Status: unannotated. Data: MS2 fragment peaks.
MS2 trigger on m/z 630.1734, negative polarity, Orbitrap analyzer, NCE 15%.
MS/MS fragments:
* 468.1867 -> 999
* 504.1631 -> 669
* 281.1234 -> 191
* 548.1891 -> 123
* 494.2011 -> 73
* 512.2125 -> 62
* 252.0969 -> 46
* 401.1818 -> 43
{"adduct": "[M+HCOO]-", "formula": "C25H33Cl2N5O7", "rdbe": "11", "groups": "lactam; alcohol; benzene ring; pyrrolidine", "smiles": "CCC1NC(=O)C2C(Cl)C(Cl)CN2C(=O)C(C(C)O)NC(=O)CC(c2ccccc2)NC(=O)C(CO)NC1=O", "name": "Astin A", "main_genus": "Aster"}
